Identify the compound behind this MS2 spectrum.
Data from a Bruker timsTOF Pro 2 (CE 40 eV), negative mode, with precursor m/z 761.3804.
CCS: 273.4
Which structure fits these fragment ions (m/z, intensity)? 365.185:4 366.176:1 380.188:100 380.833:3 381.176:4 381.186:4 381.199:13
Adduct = [2M-H]-
Neutral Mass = 381.1940
Precursor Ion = C46H53N2O8-
Fragments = 380.188 C23H26NO4-
Formula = C23H27NO4
Rdbe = 11
Groups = amide, phenol, methoxy, benzene ring
Smiles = COc1ccc(C2(C(=O)NC3CCc4c(O)cccc43)CCCC2)cc1OC
